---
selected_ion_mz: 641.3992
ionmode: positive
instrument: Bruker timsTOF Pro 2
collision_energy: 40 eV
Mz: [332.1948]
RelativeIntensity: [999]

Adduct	[2M+Na]+
Formula	C16H27N3O3
Precursor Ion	C32H54N6NaO6+
Fragments	332.1948 C16H27N3NaO3+
Smiles	C1CN(C(C)C(=O)Nc2cc(C)on2)CCC1OCC(C)C
Name	N-(5-methyl-1,2-oxazol-3-yl)-2-[4-(2-methylpropoxy)piperidin-1-yl]propanamide
